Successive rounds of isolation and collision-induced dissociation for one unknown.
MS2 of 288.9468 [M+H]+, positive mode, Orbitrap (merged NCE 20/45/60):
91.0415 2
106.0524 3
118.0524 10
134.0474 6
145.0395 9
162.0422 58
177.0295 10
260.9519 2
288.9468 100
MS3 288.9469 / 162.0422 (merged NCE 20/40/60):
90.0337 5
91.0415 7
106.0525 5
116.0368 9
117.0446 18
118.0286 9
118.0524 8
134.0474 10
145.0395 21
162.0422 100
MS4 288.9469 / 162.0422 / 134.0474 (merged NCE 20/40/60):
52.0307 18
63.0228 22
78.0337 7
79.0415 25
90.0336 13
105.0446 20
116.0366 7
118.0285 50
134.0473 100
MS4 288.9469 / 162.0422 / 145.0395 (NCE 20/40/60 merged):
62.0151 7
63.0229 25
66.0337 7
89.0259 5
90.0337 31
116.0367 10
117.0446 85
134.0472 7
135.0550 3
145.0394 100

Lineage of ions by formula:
C8H6IN2O2+, minus I gives C8H6N2O2+, minus CO gives C7H6N2O+
C8H6IN2O2+, minus I gives C8H6N2O2+, minus HO gives C8H5N2O+
What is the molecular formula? C8H5IN2O2
SMILES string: O=C(O)c1cnc2c(I)c[nH]c2c1
